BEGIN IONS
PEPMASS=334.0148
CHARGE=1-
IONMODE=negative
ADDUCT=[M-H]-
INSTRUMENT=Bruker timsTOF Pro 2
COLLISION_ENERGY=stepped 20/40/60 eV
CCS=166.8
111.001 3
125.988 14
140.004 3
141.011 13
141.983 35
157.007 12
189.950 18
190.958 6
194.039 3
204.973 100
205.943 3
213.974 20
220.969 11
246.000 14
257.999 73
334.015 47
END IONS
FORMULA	C12H14ClNO6S
SMILES	COc1cc(Cl)ccc1S(=O)(=O)N1CCOCC1C(=O)O
